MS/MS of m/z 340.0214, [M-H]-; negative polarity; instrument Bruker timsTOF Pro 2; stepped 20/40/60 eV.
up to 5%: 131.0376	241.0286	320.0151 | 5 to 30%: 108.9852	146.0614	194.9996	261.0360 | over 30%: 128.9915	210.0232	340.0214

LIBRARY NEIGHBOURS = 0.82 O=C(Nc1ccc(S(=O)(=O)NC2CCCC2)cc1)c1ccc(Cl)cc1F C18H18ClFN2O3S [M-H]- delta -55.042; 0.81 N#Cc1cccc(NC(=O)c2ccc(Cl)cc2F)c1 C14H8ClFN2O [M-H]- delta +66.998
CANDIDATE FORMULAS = C15H13ClFNO3S (-0.6 ppm), C14H16NO3PS2 (-6.6 ppm), C18H9ClFNO3 (+9.3 ppm); 115 CHNOPSFCl formulas within 10 ppm
FORMULA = C15H13ClFNO3S
FRAGMENTS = 210.0232 C9H8NO3S-, 131.0376 C8H5NO-, 128.9915 C6H3ClF-, 108.9852 C6H2Cl-
RDBE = 9
GROUPS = amide; sulfone; benzene ring; aryl fluoride; aryl chloride
SMILES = CS(=O)(=O)Cc1cccc(NC(=O)c2ccc(Cl)cc2F)c1
